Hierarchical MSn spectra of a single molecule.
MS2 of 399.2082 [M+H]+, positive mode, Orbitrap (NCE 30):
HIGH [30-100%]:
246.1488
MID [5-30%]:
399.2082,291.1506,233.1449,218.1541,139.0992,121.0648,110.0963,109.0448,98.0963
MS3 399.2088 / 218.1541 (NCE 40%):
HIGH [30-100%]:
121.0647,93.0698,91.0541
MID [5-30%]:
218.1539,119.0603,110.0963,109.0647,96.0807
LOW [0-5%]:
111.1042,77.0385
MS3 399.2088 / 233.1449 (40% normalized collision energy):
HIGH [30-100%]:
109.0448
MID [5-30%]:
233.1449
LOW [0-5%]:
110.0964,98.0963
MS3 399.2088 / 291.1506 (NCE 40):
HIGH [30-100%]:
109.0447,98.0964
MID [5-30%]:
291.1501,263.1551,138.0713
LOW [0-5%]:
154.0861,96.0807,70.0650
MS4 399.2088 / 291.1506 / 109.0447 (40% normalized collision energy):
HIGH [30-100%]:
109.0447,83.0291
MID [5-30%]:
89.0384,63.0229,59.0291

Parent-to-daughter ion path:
C23H28FN2O3+, minus C9H8FNO2 gives C14H20NO+
C23H28FN2O3+, minus C9H10O3 gives C14H18FN2+
C23H28FN2O3+, minus C7H8O gives C16H20FN2O2+, minus C9H14N2O2 gives C7H6F+
What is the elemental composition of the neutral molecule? C23H27FN2O3
Structure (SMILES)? Cc1cccc(OCC(=O)N2CCCC(C)(C(=O)NCc3cccc(F)c3)C2)c1
What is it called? N-[(3-FLUOROPHENYL)METHYL]-3-METHYL-1-[2-(3-METHYLPHENOXY)ACETYL]PIPERIDINE-3-CARBOXAMIDE
